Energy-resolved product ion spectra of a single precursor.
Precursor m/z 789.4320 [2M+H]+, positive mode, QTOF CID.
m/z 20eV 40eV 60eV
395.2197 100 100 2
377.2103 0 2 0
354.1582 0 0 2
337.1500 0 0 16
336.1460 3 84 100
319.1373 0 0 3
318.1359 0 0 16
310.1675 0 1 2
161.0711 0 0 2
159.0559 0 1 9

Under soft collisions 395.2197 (C21H27N6O2+) leads; under hard collisions 336.1460 (C18H18N5O2+) leads.
Formula	C21H26N6O2
Smiles	CC(C)NC(=O)c1cnn2c1CC(CNC(=O)c1ccc3c(c1)ncn3C)CC2
